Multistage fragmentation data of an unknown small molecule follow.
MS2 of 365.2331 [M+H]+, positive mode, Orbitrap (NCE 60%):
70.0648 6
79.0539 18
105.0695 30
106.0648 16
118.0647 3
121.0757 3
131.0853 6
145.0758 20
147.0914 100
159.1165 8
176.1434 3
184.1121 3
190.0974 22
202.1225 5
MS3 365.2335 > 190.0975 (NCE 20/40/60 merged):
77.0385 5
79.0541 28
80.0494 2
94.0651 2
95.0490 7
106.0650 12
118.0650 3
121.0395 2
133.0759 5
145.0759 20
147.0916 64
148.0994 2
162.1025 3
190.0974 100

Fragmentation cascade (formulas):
C22H29N4O+ -(C12H17N)-> C10H12N3O+
{"formula": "C22H28N4O", "smiles": "Cc1ccc(CC2CCCN2C(=O)NC2CCCc3nc(C)ncc32)cc1"}
